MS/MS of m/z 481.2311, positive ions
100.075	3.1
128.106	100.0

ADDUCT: [M+H]+
CANDIDATE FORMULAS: C23H28N8O4 (+1.0 ppm), C18H37ClF3N4O3P (-1.2 ppm), C32H33O2P (+4.2 ppm); 112 CHNOPSFCl formulas within 5 ppm
FORMULA: C23H28N8O4
PRECURSOR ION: C23H29N8O4+
FRAGMENTS: 128.106 C7H14NO+, 100.075 C5H10NO+
CLASS: Benzodiazines
GROUPS: methoxy, tertiary amine, benzene ring, morpholine, pyrimidine
SMILES: O1CCN(CCCOc2ccc3c4n(c(=NC(=O)c5cnc(N)nc5)nc3c2OC)CCN4)CC1
NAME: Copanlisib
INSTRUMENT: Orbitrap ID-X
COLLISION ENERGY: NCE 30
